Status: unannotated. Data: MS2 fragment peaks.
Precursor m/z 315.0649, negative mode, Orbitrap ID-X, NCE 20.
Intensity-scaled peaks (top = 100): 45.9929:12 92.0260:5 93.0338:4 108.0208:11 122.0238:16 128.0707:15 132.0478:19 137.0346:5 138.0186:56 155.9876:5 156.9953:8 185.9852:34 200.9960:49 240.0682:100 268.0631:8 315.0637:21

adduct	[M-H]-
precursor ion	C12H15N2O6S-
fragments	268.0631 C12H14NO4S-, 240.0682 C11H14NO3S-, 200.9960 C6H5N2O4S-, 185.9852 C6H4NO4S-, 132.0478 C5H10NOS-, 128.0707 C6H10NO2-, 122.0238 C6H4NO2-, 45.9929 NO2-
formula	C12H16N2O6S
rdbe	6
smiles	CC(C)CC(NS(=O)(=O)c1ccccc1[N+](=O)[O-])C(=O)O
